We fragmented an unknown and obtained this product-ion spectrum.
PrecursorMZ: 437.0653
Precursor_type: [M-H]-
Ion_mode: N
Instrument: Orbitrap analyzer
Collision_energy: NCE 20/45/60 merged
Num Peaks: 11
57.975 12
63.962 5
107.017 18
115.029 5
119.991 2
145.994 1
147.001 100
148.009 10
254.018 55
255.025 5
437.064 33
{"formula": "C19H22N2O4S3", "name": "1-(2,5-DIMETHYLPHENYL)-N-[2-(PROPANE-1-SULFONYL)-1,3-BENZOTHIAZOL-6-YL]METHANESULFONAMIDE", "smiles": "CCCS(=O)(=O)c1nc2ccc(NS(=O)(=O)Cc3cc(C)ccc3C)cc2s1"}
